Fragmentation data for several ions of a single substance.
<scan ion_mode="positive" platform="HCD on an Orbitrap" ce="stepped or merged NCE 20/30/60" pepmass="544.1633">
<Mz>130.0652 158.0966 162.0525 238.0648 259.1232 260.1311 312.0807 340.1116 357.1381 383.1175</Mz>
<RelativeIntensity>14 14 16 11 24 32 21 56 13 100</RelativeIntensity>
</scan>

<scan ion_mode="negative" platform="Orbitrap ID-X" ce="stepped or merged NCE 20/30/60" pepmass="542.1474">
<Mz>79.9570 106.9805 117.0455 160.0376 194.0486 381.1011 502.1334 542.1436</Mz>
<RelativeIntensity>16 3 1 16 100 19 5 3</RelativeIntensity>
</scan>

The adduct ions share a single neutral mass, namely 543.1560 from 544.1633 as [M+H]+; 543.1547 from 542.1474 as [M-H]-.
Question: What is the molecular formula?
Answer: C26H24F3N5O3S
Question: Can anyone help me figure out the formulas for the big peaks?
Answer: from the [M+H]+ precursor, 383.1175 C19H19N4O3S+; 357.1381 C18H21N4O2S+; 340.1116 C18H18N3O2S+; 238.0648 C10H12N3O2S+; 162.0525 C7H7F3N+
Question: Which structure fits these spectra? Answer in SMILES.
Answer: N(C(=O)NCCCc1cc(-c2ccccc2)n(-c2ccc(S(N)(=O)=O)cc2)n1)c1ccc(C(F)(F)F)cc1
Question: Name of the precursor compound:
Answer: PTUPB
